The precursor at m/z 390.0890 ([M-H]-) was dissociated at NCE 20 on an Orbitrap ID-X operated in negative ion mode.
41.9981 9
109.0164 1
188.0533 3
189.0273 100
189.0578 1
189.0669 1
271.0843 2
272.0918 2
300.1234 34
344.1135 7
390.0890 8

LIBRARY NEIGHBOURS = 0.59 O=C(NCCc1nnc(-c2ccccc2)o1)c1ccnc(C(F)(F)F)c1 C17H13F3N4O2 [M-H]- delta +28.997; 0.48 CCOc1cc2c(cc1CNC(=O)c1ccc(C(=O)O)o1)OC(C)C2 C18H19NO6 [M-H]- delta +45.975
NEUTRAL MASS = 391.0966
CANDIDATE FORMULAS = C17H19ClN5O2P (-0.5 ppm), C10H23Cl2N7O3S (+0.7 ppm), C19H16F3N3OS (-0.9 ppm); 79 CHNOPSFCl formulas within 5 ppm
FORMULA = C19H16F3N3OS
PRECURSOR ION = C19H15F3N3OS-
SMILES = Cc1sc(CCNC(=O)c2ccc(C(F)(F)F)nc2)nc1-c1ccccc1
